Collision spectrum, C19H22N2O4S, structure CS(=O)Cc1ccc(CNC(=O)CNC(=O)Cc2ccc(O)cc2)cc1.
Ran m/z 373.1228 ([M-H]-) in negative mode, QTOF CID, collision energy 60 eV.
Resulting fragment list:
93.0343=19 [C6H5O-] 105.0343=48 [C7H5O-] 116.0504=14 [C8H6N-] 118.0653=81 [C8H8N-] 120.0446=80 [C7H6NO-] 133.0278=26 [C8H5O2-] 175.0871=100 [C10H11N2O-]
